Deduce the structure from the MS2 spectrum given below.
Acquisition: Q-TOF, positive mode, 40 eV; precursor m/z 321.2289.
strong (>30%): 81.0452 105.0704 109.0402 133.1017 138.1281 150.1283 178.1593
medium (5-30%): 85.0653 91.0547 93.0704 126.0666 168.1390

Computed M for [M+H]+: 321.2289 - 1.0073 = 320.2216
13 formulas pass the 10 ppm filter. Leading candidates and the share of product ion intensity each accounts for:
C17H28N4O2 +1.2 ppm, 100%
C10H25FN10O +6.1 ppm, 65%
C13H24N10 +9.6 ppm, 74%
The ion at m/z 168.1390 discriminates the candidates: C17H28N4O2 gives C10H18NO+, while C13H24N10 offers no subformula.
Formula C17H28N4O2 matches the most product ion signal (+1.2 ppm, 6 rings plus double bonds).
Can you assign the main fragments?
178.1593 C12H20N+, loss of C5H9N3O2
150.1283 C10H16N+, loss of C7H13N3O2
138.1281 C9H16N+, loss of C8H13N3O2
133.1017 C10H13+, loss of C7H16N4O2
109.0402 C5H5N2O+, loss of C12H24N2O
105.0704 C8H9+, loss of C9H20N4O2
81.0452 C4H5N2+, loss of C13H24N2O2
Substructure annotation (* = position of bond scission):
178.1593 *C1CC2(CC1*)CN(CC)C2C(C)C
150.1283 *CC1(C*)CN(CC)C1C(C)C
109.0402 *C(=O)Cc1ccn[nH]1
81.0452 *Cc1ccn[nH]1
Structure: CCN1CC2(CC(O)C(NC(=O)Cc3ccn[nH]3)C2)C1C(C)C (C17H28N4O2).
